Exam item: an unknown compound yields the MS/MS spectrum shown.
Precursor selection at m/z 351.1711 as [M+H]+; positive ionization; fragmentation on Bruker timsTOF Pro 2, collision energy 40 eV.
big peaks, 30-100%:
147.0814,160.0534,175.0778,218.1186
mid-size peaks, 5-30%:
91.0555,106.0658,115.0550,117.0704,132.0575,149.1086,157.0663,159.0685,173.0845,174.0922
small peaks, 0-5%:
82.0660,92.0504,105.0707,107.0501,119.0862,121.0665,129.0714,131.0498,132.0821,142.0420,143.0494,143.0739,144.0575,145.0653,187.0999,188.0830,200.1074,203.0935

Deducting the [M+H]+ adduct from the precursor gives 351.1711 - 1.0073 = 350.1638 Da.
How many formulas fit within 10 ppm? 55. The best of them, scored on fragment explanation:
C14H22N8OS +0.3 ppm, 100%
C18H23FN2O4 -1.0 ppm, 100%
C21H22N2O3 +2.2 ppm, 100%
C16H23ClN6O +4.7 ppm, 100%
C15H23N6O2P +5.2 ppm, 100%
Fragment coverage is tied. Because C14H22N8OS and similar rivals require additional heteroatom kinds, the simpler C21H22N2O3 is chosen (+2.2 ppm; RDBE 12).
Fragment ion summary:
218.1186 C13H16NO2+, loss of C8H7NO
175.0778 C11H11O2+, loss of C10H12N2O
160.0534 C10H8O2+, loss of C11H15N2O
157.0663 C11H9O+, loss of C10H14N2O2
147.0814 C10H11O+, loss of C11H12N2O2
106.0658 C7H8N+, loss of C14H15NO3
91.0555 C7H7+, loss of C14H16N2O3; benzyl/tropylium
Best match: COc1ccc(C2CC2C(=O)N2CCNC(=O)C2c2ccccc2)cc1 [C21H22N2O3]
